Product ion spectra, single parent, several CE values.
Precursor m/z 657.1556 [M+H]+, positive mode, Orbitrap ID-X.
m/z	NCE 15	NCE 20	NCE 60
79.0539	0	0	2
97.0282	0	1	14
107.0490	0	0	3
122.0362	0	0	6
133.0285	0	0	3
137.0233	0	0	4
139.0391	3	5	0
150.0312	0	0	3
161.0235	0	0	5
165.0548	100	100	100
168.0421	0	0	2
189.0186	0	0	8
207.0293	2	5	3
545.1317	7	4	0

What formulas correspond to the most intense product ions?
165.0548 C9H9O3+
Which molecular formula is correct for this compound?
C30H28N2O15
Compound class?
Nucleosides, nucleotides, and analogues > Pyrimidine nucleosides
Resolved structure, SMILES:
C=C(Oc1cc(C(=O)OCC2OC(n3ccc(=O)[nH]c3=O)C(OC(C)=O)C2OC(=O)c2c(C)cc(O)cc2OC)ccc1O)C(=O)O
